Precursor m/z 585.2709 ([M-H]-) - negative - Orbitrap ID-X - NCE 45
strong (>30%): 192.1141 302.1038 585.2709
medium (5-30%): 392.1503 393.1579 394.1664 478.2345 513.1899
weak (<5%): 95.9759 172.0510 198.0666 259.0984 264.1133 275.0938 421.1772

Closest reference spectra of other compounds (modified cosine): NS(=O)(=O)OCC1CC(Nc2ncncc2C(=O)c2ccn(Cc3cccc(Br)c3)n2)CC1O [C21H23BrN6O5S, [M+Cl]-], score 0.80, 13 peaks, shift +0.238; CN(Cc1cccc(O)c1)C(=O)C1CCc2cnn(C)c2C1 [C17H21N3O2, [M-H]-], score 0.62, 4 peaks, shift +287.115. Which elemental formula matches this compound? C34H34N8O2. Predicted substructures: amide; tertiary amine; aniline nitrogen; benzene ring; pyridine; pyrimidine. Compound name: PDGFRalpha kinase inhibitor 1. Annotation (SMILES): Cc1ccc(NC(=O)c2ccc(CN(CCN(C)C)C(=O)c3cccnc3)cc2)cc1Nc1nccc(-c2cccnc2)n1.
